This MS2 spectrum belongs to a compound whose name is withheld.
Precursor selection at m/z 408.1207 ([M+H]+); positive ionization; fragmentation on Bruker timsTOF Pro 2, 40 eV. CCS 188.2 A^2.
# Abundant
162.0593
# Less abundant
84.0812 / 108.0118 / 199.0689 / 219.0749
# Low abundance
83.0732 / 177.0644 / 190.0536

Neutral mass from [M+H]+: 408.1207 - 1.0073 = 407.1134 Da.
There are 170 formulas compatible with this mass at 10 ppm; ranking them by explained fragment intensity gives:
C19H22NO7P +0.1 ppm, 100%
C14H14F5N7O2 +1.3 ppm, 100%
C18H18FN3O7 +1.3 ppm, 100%
C16H20F3N3O4S +1.9 ppm, 100%
Fragment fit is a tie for C16H20F3N3O4S and C19H22NO7P. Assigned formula C16H20F3N3O4S (+1.9 ppm, RDBE 7).
Fragment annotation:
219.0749 C9H10F3N2O+, loss of C7H11NO3S
162.0593 C6H12NO2S+, loss of C10H9F3N2O2
108.0118 C2H6NO2S+, loss of C14H15F3N2O2
84.0812 C5H10N+, loss of C11H11F3N2O4S; tetrahydropyridinium (piperidine type)
83.0732 C5H9N+, loss of C11H12F3N2O4S
Annotation: c1cc(NC(=O)C2CCCN(S(C)(=O)=O)C2)c(C(F)(F)F)cc1NC(C)=O, C16H20F3N3O4S
